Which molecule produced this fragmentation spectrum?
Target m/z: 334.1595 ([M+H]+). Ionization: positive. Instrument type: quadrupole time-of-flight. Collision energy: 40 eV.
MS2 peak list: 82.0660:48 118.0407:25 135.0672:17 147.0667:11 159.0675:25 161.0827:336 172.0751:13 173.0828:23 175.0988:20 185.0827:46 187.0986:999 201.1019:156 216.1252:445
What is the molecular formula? C15H17F2N7. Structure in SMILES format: Cc1cc(C#N)nc(N2CCN(Cc3nccn3C(F)F)CC2)n1.
